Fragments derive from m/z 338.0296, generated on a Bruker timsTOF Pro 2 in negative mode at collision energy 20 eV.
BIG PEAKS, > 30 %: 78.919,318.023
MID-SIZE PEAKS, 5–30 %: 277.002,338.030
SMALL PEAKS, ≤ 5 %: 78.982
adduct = [M-H]-
formula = C14H15BrFN3O
smiles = c1cc(Br)c(C)c(F)c1NC(=O)c1c(C)nn(C)c1C
name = N-(4-bromo-2-fluoro-3-methylphenyl)-1,3,5-trimethyl-1H-pyrazole-4-carboxamide
